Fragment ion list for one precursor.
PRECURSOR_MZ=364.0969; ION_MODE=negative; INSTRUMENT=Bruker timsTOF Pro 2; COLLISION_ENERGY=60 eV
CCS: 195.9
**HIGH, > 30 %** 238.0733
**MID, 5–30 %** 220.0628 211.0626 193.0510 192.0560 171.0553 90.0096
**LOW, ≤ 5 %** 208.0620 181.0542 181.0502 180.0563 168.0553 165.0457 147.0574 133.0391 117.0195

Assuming [M-H]-, subtracting the adduct gives 364.0969 + 1.0073 = 365.1042 Da for the neutral.
Within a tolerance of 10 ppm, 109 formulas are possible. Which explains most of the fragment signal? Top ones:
C18H16N5O2P 0.0 ppm, 100%
C19H16ClN5O -0.4 ppm, 100%
C16H19N3O5S -1.0 ppm, 100%
C17H12FN7O2 +1.4 ppm, 100%
C14H13F2N7O3 -1.7 ppm, 100%
No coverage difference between C19H16ClN5O and C18H16N5O2P was observed; formula = C19H16ClN5O (-0.4 ppm, RDBE 14).
Breaking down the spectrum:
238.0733 C12H8N5O-, loss of C7H7Cl
220.0628 C12H6N5-, loss of C7H9ClO
208.0620 C11H6N5-, loss of C8H9ClO
193.0510 C11H5N4-, loss of C8H10ClNO
192.0560 C12H6N3-, loss of C7H9ClN2O
Suggested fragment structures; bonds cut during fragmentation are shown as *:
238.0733 *n1ncc2c(Nc3cccc(CO)c3)ncnc21
208.0620 *c1cccc(Nc2ncnc3c2cnn3*)c1
Confirmed: OCc1cccc(Nc2ncnc3c2cnn3Cc2cccc(Cl)c2)c1 (C19H16ClN5O).
